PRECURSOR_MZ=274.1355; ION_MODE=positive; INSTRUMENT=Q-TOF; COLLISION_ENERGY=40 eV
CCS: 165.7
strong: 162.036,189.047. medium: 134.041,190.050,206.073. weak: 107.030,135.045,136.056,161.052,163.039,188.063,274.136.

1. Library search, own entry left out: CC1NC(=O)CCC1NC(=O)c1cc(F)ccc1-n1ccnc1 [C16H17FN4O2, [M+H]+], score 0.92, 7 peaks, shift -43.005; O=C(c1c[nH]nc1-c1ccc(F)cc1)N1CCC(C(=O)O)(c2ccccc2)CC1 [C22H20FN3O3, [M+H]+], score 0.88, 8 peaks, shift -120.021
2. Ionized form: [M+H]+
3. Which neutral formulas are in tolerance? C15H16FN3O (+1.8 ppm), C7H20FN5O3S (+4.2 ppm), C9H21ClFN3O3 (+9.8 ppm); 16 CHNOPSFCl formulas within 10 ppm
4. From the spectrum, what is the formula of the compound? C15H16FN3O
5. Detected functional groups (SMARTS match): amide, benzene ring, imidazole, aryl fluoride
6. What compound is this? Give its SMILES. O=C(NC1CCCC1)c1cc(F)ccc1-n1ccnc1
7. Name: N-cyclopentyl-5-fluoro-2-(1H-imidazol-1-yl)benzamide
